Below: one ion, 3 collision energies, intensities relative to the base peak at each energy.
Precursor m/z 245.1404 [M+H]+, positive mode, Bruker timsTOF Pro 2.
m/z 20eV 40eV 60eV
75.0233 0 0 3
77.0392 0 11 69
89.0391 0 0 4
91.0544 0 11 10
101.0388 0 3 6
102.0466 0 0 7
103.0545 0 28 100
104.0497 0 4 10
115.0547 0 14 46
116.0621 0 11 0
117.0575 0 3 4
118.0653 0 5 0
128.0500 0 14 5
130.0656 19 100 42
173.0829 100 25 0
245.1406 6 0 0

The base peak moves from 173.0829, C9H9N4+, at the lowest energy to 103.0545, C8H7+, at the highest.
- What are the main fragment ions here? 173.0829 C9H9N4+, 103.0545 C8H7+, 91.0544 C7H7+, 77.0392 C6H5+
- What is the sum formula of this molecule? C13H16N4O
- Any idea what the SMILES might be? CC(C)(O)Cn1nnnc1C=Cc1ccccc1
- Name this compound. 2-methyl-1-[5-(2-phenylethenyl)-1H-1,2,3,4-tetrazol-1-yl]propan-2-ol
